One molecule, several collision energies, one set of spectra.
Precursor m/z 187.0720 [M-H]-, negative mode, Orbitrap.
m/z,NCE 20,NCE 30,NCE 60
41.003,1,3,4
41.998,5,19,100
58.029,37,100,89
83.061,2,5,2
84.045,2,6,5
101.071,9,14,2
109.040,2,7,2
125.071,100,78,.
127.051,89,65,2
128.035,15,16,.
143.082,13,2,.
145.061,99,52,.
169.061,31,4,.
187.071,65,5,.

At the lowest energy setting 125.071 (C6H9N2O-) is the base peak; at the highest, 41.998 (CNO-) is.
FRAGMENTS	169.061 C7H9N2O3-; 145.061 C5H9N2O3-; 143.082 C6H11N2O2-; 128.035 C5H6NO3-; 127.051 C5H7N2O2-; 125.071 C6H9N2O-; 101.071 C4H9N2O-; 58.029 C2H4NO-
FORMULA	C7H12N2O4
CLASS	Carboxylic acids and derivatives / Amino acids, peptides, and analogues
NP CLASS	Amino acids and Peptides > Small peptides > Dipeptides
SMILES	CC(=O)NC(CCC(N)=O)C(=O)O
NAME	N-Acetyl-L-glutamine
REPORTED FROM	Caenorhabditis elegans
